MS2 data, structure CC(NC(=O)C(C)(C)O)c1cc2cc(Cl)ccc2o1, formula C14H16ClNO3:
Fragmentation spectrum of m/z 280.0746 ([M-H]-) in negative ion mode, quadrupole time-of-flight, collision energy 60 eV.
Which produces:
115.0199 | 90 C8H3O- / 150.9945 | 100 C8H4ClO- / 153.0119 | 63 C8H6ClO- / 179.0240 | 6 / 183.0341 | 6 / 194.0387 | 8 C10H9ClNO-
Ion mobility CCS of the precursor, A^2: 167.9
